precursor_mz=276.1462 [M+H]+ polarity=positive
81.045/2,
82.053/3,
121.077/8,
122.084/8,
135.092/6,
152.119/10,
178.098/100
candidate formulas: C13H17N5O2 (+2.5 ppm), C11H22N3O3P (-3.5 ppm), C13H25NOS2 (+4.2 ppm), C8H17F4N5O (+7.3 ppm), C12H21NO6 (+7.4 ppm); 12 CHNOPSFCl formulas within 10 ppm
formula: C13H17N5O2
name: 1-({5H,6H,7H,8H-imidazo[1,2-a]pyridin-6-yl}methyl)-3-(4-methyl-1,2-oxazol-3-yl)urea
smiles: Cc1conc1NC(=O)NCC1CCc2nccn2C1
instrument: Bruker timsTOF Pro 2
collision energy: 40 eV
ccs: 164.3
